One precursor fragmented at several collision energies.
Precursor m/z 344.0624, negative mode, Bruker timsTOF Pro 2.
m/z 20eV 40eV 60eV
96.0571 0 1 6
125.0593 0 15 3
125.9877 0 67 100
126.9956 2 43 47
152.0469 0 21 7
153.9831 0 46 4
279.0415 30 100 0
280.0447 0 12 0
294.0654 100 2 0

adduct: [M-H]-
fragments: 294.0654 C13H13ClN3O3-; 279.0415 C12H10ClN3O3-; 152.0469 C6H6N3O2-; 126.9956 C6H4ClO-
formula: C14H14ClF2N3O3
smiles: COc1c(NC(=O)c2cc(Cl)ccc2OC(F)F)c(C)nn1C
name: 5-chloro-2-(difluoromethoxy)-N-(5-methoxy-1,3-dimethyl-1H-pyrazol-4-yl)benzamide
